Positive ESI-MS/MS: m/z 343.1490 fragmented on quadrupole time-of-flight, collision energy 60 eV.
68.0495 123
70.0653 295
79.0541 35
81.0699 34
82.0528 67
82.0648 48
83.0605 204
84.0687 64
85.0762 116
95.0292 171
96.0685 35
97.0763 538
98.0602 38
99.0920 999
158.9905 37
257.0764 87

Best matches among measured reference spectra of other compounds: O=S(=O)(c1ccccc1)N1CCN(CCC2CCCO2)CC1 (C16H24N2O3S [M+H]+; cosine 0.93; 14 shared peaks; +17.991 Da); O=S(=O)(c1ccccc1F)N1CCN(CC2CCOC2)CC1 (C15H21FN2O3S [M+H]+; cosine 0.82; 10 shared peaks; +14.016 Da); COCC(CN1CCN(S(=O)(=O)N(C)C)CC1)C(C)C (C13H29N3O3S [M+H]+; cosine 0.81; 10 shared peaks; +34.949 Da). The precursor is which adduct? [M+H]+. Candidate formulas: C17H27O3PS (-0.4 ppm), C16H23FN2O3S (+1.1 ppm), C10H24Cl2N8O (-9.6 ppm); 62 CHNOPSFCl formulas within 10 ppm. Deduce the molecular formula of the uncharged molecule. C16H23FN2O3S. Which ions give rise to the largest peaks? 257.0764 C11H14FN2O2S+; 99.0920 C5H11N2+; 97.0763 C5H9N2+; 95.0292 C6H4F+; 85.0762 C4H9N2+; 83.0605 C4H7N2+; 70.0653 C4H8N+; 68.0495 C4H6N+. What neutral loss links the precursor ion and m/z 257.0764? C5H10O. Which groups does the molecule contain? tertiary amine; sulfonamide; benzene ring; piperazine; aryl fluoride. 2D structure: O=S(=O)(c1ccc(F)cc1)N1CCN(CCC2CCCO2)CC1.
